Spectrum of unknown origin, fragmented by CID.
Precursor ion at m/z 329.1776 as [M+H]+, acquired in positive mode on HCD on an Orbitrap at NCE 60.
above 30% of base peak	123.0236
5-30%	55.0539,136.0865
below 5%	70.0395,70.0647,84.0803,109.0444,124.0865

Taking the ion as [M+H]+, the neutral mass is 329.1776 - 1.0073 = 328.1703 Da.
Accurate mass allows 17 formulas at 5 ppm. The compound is C18H21FN4O (+1.2 ppm, 10 rings plus double bonds).
Fragment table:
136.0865 C7H10N3+, loss of C11H12FNO
123.0236 C7H4FO+, loss of C11H18N4
55.0539 C4H7+, loss of C14H15FN4O
The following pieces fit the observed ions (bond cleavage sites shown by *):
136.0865 *C(*)c1nncn1CC1CC1
123.0236 *C(=O)c1ccccc1F
55.0539 *CC1CC1
We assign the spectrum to 2-[4-(CYCLOPROPYLMETHYL)-4H-1,2,4-TRIAZOL-3-YL]-1-(2-FLUOROBENZOYL)PIPERIDINE, formula C18H21FN4O, SMILES O=C(c1ccccc1F)N1CCCCC1c1nncn1CC1CC1.
